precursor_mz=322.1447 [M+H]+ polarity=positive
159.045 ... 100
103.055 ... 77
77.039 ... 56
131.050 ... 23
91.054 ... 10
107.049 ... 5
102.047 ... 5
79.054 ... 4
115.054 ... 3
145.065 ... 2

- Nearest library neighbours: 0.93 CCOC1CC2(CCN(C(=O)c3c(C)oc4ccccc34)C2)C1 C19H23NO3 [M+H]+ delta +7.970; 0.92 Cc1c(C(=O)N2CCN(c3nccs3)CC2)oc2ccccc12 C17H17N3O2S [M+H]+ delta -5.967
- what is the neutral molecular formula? C20H19NO3
- Give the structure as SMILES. c1ccccc1OCC1CN(C(=O)c2c(C)oc3ccccc23)C1
- MS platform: Bruker timsTOF Pro 2
- Collision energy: 60 eV
- Collision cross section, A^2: 176.9
